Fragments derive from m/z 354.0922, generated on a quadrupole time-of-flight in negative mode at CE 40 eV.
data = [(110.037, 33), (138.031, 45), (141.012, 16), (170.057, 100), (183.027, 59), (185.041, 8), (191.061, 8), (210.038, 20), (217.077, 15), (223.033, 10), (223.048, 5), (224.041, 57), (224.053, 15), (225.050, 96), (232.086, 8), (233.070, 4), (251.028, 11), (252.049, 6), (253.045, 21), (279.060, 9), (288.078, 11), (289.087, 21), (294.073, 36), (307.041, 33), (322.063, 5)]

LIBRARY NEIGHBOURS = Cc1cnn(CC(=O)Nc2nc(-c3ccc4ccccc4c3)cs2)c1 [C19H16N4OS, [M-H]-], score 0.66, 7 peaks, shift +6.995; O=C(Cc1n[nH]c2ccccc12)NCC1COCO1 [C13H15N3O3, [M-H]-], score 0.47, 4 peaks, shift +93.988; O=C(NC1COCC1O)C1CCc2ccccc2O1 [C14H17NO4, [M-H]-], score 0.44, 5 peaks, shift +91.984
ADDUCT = [M-H]-
CANDIDATE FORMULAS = C26H13NO (-0.7 ppm), C18H17N3O3S (+1.2 ppm), C18H15ClFN5 (-1.5 ppm), C11H14FN9O2S (+5.5 ppm); 94 CHNOPSFCl formulas within 10 ppm
FORMULA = C18H17N3O3S
FRAGMENTS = 294.073 C16H12N3OS-, 253.045 C14H9N2OS-, 225.050 C13H9N2S-, 210.038 C13H8NS-, 141.012 C5H5N2OS-
SMILES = COC(=O)N(C)CC(=O)Nc1nc(-c2ccc3ccccc3c2)cs1
